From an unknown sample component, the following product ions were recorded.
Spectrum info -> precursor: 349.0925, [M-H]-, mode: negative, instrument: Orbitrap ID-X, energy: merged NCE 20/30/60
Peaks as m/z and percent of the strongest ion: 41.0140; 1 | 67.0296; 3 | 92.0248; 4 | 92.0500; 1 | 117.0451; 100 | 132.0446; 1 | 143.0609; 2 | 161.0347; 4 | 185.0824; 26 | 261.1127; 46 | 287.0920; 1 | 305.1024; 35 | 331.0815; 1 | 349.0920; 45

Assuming [M-H]-, what neutral mass results? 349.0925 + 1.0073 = 350.0998 Da.
5 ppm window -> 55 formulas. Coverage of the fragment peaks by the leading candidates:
C11H19FN6O2S2 +0.8 ppm, 83%
C10H18N6O6S -3.1 ppm, 87%
C18H14N4O4 -4.9 ppm, 99%
C18H14N4O4 (-4.9 ppm, RDBE 14) gives the best fit to the product ions.
Annotated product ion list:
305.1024 C17H13N4O2-, loss of carbon dioxide (CO2)
261.1127 C16H13N4-, loss of C2O4
92.0248 C4H2N3-, loss of C14H11NO4
Possible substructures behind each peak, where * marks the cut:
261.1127 *c1ccc(Nc2ccnc(Nc3cccc(*)c3)n2)cc1
Formula C18H14N4O4 - structure O=C(O)c1ccc(Nc2ccnc(Nc3cccc(C(=O)O)c3)n2)cc1.
